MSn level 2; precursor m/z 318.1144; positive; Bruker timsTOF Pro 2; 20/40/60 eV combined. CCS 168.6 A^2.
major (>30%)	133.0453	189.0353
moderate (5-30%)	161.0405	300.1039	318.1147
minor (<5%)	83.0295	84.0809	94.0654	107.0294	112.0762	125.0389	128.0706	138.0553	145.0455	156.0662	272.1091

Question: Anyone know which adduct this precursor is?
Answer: [M+H]+
Question: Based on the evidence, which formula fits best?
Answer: C17H16FNO4
Question: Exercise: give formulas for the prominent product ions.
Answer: 300.1039 C17H15FNO3+, 189.0353 C11H6FO2+, 161.0405 C10H6FO+, 138.0553 C7H8NO2+, 133.0453 C9H6F+, 125.0389 C10H5+, 94.0654 C6H8N+
Question: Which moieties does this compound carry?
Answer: carboxylic acid, amide, benzene ring, piperidine, furan, aryl fluoride
Question: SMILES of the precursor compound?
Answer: C1(C(=O)O)CCCN(C(=O)c2occc2-c2ccc(F)cc2)C1
